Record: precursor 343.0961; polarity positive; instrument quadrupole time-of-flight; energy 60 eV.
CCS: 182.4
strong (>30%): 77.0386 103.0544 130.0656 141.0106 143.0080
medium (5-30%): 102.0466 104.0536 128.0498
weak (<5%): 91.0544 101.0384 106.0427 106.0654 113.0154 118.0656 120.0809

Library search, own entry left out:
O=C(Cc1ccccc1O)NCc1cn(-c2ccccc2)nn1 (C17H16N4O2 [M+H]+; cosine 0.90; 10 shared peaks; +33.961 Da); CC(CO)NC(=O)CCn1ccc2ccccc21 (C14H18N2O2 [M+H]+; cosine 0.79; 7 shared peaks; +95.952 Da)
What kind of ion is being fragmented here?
[M+H]+
Formula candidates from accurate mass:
C10H15ClN10S (-0.6 ppm), C12H18ClF3N4S (-1.3 ppm), C17H15ClN4O2 (+1.4 ppm); 104 CHNOPSFCl formulas within 10 ppm
Proposed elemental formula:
C17H15ClN4O2
Annotation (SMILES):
n1(-c2ccccc2)cc(CNC(=O)Cc2ccc(O)cc2Cl)nn1
